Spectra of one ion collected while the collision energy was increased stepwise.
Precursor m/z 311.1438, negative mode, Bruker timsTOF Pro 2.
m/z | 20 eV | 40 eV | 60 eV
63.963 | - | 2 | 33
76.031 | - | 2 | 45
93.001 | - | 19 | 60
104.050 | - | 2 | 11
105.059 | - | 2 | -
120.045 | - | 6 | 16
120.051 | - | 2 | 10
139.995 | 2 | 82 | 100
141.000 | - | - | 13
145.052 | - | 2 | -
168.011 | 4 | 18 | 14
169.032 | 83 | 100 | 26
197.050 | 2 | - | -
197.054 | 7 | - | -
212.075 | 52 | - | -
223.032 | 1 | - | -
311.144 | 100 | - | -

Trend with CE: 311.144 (C15H23N2O3S-) dominant early, 139.995 (C6H4O2S-) dominant late.
adduct: [M-H]-
fragments: 212.075 C10H14NO2S-, 169.032 C8H9O2S-, 168.011 C7H6NO2S-, 139.995 C6H4O2S-, 104.050 C7H6N-, 93.001 C2H5O2S-, 76.031 C6H4-, 63.963 O2S-
formula: C15H24N2O3S
smiles: c1cc(S(=O)(=O)CC)ccc1N(C)CC(=O)NC(C)(C)C
